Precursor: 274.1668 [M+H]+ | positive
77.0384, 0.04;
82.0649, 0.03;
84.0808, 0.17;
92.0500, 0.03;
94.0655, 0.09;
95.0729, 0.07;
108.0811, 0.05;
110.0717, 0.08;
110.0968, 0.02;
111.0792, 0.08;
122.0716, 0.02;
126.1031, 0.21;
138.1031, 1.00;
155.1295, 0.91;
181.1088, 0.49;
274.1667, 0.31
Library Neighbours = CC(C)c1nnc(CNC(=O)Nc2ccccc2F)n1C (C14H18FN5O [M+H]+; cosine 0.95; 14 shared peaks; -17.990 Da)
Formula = C14H19N5O
Fragments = 181.1088 C8H13N4O+; 155.1295 C7H15N4+; 138.1031 C7H12N3+; 126.1031 C6H12N3+; 110.0717 C5H8N3+; 94.0655 C6H8N+; 77.0384 C6H5+
Smiles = CC(C)c1nnc(CNC(=O)Nc2ccccc2)n1C
Name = 3-{[4-methyl-5-(propan-2-yl)-4H-1,2,4-triazol-3-yl]methyl}-1-phenylurea
Instrument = Bruker timsTOF Pro 2
Collision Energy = stepped 20/40/60 eV
Ccs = 168.7
